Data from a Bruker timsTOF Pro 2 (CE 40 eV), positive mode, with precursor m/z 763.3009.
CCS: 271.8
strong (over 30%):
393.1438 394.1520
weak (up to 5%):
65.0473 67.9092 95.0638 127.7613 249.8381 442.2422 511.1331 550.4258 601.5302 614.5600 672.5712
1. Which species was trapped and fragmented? [2M+Na]+
2. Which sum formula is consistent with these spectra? C17H26N2O5S
3. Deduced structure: CC(C)CNS(=O)(=O)c1ccc(C(=O)N2CCC(CO)C(O)C2)cc1
4. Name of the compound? 4-[3-hydroxy-4-(hydroxymethyl)piperidine-1-carbonyl]-N-(2-methylpropyl)benzene-1-sulfonamide
